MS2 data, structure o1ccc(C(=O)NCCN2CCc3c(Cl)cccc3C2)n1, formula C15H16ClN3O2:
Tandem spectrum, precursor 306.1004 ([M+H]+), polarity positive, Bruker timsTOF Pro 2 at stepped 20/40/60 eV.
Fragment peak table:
major [>30%]: [96.0085 [C4H2NO2+] / 139.0506 [C6H7N2O2+] / 306.1008 [C15H17ClN3O2+]]
moderate [5-30%]: [95.0244 [C4H3N2O+] / 168.0579 [C9H11ClN+] / 194.0735 [C11H13ClN+]]
minor [<5%]: [115.0548 [C9H7+] / 116.0619 [C9H8+]]
CCS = 169.5
